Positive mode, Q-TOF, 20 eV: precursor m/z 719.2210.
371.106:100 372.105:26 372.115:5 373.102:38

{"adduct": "[2M+Na]+", "formula": "C17H18ClFN4O"}
